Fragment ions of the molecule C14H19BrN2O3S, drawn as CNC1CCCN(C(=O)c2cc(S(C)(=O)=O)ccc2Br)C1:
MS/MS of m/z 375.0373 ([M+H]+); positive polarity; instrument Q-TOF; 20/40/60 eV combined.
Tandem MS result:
>30%:
260.923 [C8H6BrO3S+], 176.120
5-30%:
153.940 [C6H3Br+]
<5%:
155.057, 129.008, 136.127, 127.015
Collision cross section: 192.7
